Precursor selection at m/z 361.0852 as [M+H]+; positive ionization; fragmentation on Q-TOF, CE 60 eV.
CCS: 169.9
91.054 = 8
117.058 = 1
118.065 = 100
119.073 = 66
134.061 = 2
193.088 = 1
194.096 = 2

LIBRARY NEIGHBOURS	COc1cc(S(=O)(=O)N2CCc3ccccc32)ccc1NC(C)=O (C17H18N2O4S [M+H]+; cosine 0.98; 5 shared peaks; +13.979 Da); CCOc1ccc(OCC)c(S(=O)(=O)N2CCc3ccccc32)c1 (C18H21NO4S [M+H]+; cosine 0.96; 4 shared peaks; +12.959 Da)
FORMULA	C17H16N2O5S
FRAGMENTS	119.073 C8H9N+, 118.065 C8H8N+, 91.054 C7H7+
DIAGNOSTIC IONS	91.054 = benzyl/tropylium
SMILES	NC(=O)COC(=O)c1cccc(S(=O)(=O)N2CCc3ccccc32)c1
NAME	carbamoylmethyl 3-(2,3-dihydro-1H-indole-1-sulfonyl)benzoate
